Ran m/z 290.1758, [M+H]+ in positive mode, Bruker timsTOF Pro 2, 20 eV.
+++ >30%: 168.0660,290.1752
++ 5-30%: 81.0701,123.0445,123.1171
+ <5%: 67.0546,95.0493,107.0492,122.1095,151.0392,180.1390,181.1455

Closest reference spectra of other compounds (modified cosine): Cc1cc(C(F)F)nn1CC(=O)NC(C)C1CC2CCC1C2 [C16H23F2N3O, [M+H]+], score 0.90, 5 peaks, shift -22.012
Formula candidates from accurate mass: C17H23NO3 (+2.5 ppm), C7H21F2N7O3 (+3.9 ppm), C14H27NO3S (-9.1 ppm); 11 CHNOPSFCl formulas within 10 ppm
Molecular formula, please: C17H23NO3
What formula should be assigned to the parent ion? C17H24NO3+
Q: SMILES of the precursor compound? CC(NC(=O)COc1ccccc1O)C1CC2CCC1C2
So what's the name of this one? N-(1-{bicyclo[2.2.1]heptan-2-yl}ethyl)-2-(2-hydroxyphenoxy)acetamide
